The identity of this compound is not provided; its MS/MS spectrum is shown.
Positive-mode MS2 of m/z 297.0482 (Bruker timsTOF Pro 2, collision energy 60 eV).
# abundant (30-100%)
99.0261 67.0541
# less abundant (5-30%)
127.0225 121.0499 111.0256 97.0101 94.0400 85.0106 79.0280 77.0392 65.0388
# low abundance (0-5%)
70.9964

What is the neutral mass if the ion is [M+H]+? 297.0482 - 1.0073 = 296.0409 Da.
Formula: C11H12N4O2S2, +2.6 ppm, RDBE 8 (one of 70 candidates at 10 ppm).
Peak-by-peak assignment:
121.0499 C5H5N4+, loss of C6H8O2S2
111.0256 C6H7S+, loss of C5H6N4O2S
99.0261 C5H7S+, loss of C6H6N4O2S
97.0101 C5H5S+, loss of C6H8N4O2S
94.0400 C4H4N3+, loss of C7H9NO2S2
79.0280 C4H3N2+, loss of C7H10N2O2S2
Give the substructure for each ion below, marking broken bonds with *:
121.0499 *Nc1c(C#N)cnn1C
111.0256 *c1cc(C)c(C)s1
94.0400 *Nc1c(*)cnn1C
79.0280 *c1cnn(C)c1*
Hence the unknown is Cc1cc(S(=O)(=O)Nc2c(C#N)cnn2C)sc1C, corresponding to C11H12N4O2S2.
